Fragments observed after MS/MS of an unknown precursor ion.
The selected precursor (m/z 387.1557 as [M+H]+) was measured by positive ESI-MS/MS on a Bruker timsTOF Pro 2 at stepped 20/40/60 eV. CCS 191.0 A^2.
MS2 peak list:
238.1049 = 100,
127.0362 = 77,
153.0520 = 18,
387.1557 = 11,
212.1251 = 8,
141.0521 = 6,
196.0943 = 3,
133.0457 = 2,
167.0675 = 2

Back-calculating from [M+H]+, 387.1557 - 1.0073 yields a neutral mass of 386.1484 Da.
115 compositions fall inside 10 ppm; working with C18H24F2N2O3S (+2.2 ppm; RDBE 7).
With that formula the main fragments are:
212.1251 C12H16F2N+, loss of C6H9NO3S
153.0520 C9H7F2+, loss of C9H18N2O3S
141.0521 C8H7F2+, loss of C10H18N2O3S
127.0362 C7H5F2+, loss of C11H20N2O3S
Final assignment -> 4-[(2,6-difluorophenyl)methyl]-N-[(3S,4R)-4-methyl-1,1-dioxo-1lambda6-thiolan-3-yl]piperidine-1-carboxamide, C18H24F2N2O3S, C1CC(Cc2c(F)cccc2F)CCN1C(=O)NC1CS(=O)(=O)CC1C
